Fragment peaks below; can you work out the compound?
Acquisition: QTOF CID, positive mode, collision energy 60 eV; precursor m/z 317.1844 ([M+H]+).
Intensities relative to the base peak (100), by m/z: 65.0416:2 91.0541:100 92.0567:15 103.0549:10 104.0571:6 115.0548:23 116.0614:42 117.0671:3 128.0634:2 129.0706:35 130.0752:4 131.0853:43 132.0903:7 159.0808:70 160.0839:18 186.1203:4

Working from [M+H]+: M = 317.1844 - 1.0073 = 316.1771 Da.
formula_candidates=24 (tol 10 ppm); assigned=C18H24N2O3; error=-5.0 ppm; rdbe=8
Subformula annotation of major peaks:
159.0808 C11H11O+, loss of C7H14N2O2
131.0853 C10H11+, loss of C8H14N2O3
129.0706 C10H9+, loss of C8H16N2O3
116.0614 C9H8+, loss of C9H17N2O3
115.0548 C9H7+, loss of C9H18N2O3
103.0549 C8H7+, loss of C10H18N2O3
91.0541 C7H7+, loss of C11H18N2O3; benzyl/tropylium
Substructure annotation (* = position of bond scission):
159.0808 *C(=O)c1ccc2c(c1)CCCC2
131.0853 *c1ccc2c(c1)CCCC2
129.0706 *c1ccc2c(c1)CCCC2
Conclusion: 2-(methoxymethyl)-1-(5,6,7,8-tetrahydronaphthalene-2-carbonyl)pyrrolidine-2-carboxamide, C18H24N2O3, COCC1(C(N)=O)CCCN1C(=O)c1ccc2c(c1)CCCC2.
